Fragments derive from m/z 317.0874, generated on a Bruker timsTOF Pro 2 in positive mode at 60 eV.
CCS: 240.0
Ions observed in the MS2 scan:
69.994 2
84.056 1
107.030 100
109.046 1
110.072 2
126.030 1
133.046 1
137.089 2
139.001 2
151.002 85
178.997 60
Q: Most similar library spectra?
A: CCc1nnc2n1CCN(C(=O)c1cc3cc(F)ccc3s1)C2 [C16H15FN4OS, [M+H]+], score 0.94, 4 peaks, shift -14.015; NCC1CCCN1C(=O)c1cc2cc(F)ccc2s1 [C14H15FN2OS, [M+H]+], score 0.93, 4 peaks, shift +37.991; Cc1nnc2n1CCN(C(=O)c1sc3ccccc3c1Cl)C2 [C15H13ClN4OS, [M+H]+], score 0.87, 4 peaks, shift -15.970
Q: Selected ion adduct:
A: [M+H]+
Q: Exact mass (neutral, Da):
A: 316.0794
Q: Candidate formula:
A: C15H13FN4OS
Q: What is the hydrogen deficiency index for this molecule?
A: 11
Q: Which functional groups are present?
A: amide; benzene ring; thiophene; aryl fluoride
Q: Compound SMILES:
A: Cc1nnc2n1CCN(C(=O)c1cc3cc(F)ccc3s1)C2
